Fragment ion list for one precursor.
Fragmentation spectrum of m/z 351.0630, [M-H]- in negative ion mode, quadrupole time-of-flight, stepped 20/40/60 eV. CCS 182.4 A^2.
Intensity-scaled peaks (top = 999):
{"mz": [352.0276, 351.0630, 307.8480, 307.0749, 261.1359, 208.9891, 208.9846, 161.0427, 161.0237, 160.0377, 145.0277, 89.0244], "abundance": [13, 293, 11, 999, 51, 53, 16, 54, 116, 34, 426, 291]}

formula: C13H15F3N2O4S
smiles: O=C(O)CN1CCN(S(=O)(=O)c2ccc(C(F)(F)F)cc2)CC1
